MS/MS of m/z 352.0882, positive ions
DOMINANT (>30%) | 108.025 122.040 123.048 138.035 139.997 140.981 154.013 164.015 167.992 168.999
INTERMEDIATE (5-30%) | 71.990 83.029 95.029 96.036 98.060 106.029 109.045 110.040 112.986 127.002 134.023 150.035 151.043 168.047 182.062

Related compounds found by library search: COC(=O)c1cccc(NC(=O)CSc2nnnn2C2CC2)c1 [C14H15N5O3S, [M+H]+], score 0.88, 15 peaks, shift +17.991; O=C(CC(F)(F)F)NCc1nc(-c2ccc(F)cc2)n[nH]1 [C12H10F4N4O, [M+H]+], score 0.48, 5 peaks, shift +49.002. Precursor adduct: [M+H]+. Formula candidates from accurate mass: C14H20ClFNO4P (+1.9 ppm), C14H14FN5O3S (+2.2 ppm), C12H16F2N3O5P (+3.9 ppm); 105 CHNOPSFCl formulas within 10 ppm. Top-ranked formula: C14H14FN5O3S. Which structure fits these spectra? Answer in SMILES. COC(=O)c1cc(NC(=O)CSc2nnnn2C2CC2)ccc1F. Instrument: Bruker timsTOF Pro 2. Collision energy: 60 eV. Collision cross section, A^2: 181.2.
